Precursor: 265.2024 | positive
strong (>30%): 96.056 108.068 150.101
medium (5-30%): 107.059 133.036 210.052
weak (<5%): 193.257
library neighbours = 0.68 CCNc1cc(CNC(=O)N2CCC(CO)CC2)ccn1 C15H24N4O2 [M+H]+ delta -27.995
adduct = [M+H]+
formula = C14H24N4O
precursor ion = C14H25N4O+
fragments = 150.101 C8H12N3+, 108.068 C6H8N2+, 107.059 C6H7N2+, 96.056 C4H6N3+
groups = amide; pyrazole
smiles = C1(Nc2cnn(CC(=O)NC)c2)CC(C)(C)CC1C
instrument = Bruker timsTOF Pro 2
collision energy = 60 eV
ccs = 170.8
